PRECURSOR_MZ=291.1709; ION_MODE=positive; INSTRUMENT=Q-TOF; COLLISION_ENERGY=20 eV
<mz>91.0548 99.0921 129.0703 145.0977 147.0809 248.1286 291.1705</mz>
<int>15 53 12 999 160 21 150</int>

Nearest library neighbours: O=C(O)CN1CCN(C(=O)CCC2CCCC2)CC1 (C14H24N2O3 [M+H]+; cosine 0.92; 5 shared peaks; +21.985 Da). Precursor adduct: [M+H]+. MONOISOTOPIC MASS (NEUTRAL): 290.1630. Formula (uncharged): C16H22N2O3. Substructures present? carboxylic acid; amide; tertiary amine; benzene ring; piperazine. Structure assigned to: 2-[4-(4-phenylbutanoyl)piperazin-1-yl]acetic acid. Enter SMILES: O=C(O)CN1CCN(C(=O)CCCc2ccccc2)CC1.
